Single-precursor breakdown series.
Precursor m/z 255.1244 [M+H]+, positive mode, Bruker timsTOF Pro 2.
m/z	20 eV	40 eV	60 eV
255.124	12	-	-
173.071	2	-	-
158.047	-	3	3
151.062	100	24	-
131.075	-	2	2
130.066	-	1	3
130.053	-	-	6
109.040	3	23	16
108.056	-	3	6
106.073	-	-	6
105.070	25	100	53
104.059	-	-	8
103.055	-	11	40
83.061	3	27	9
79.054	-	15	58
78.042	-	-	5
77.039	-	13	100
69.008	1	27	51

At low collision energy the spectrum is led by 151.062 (C6H7N4O+); at high energy, 77.039 (C6H5+) takes over.
- Main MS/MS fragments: 151.062 C6H7N4O+, 105.070 C8H9+, 103.055 C8H7+, 83.061 C4H7N2+, 79.054 C6H7+, 77.039 C6H5+, 69.008 C2HN2O+
- Top-ranked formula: C14H14N4O
- Proposed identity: 5-(1-methyl-1H-pyrazol-5-yl)-3-[(4-methylphenyl)methyl]-1,2,4-oxadiazole
- Structural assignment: Cc1ccc(Cc2noc(-c3ccnn3C)n2)cc1
